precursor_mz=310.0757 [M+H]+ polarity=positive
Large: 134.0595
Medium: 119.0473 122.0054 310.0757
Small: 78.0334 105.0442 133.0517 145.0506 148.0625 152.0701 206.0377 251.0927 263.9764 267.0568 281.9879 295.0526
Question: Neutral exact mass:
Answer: 309.0684
Question: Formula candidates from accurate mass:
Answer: C15H11N5OS (0.0 ppm), C9H16ClF4N3S (-1.7 ppm), C11H17Cl2F4N (+3.3 ppm); 27 CHNOPSFCl formulas within 5 ppm
Question: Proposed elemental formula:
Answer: C15H11N5OS
Question: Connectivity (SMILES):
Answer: COc1cccc(-c2nnc3sc(-c4cccnc4)nn23)c1
Question: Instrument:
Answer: Orbitrap ID-X
Question: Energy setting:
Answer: 45% (normalized)
